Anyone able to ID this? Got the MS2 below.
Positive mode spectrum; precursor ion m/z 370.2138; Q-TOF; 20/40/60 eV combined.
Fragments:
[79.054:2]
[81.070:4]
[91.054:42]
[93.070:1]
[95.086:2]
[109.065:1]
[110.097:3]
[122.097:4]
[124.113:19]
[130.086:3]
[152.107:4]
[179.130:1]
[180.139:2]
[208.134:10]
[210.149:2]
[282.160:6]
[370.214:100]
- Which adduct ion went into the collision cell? [M+H]+
- Neutral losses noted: C4H8O2 (C4H8O2) to 282.160
- what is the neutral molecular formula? C21H27N3O3
- Tentative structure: OCC1(CN2CC3CCCC3(c3nc(Cc4ccccc4)no3)C2)COC1
